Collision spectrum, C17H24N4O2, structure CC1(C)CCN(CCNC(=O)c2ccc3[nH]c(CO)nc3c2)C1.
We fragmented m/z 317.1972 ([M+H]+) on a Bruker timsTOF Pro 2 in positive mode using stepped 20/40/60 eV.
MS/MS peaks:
30-100%: 157.040,200.083,218.093,317.198
5-30%: 102.034,129.045,175.051
0-5%: 78.035,126.129,145.041,188.083
CCS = 183.5
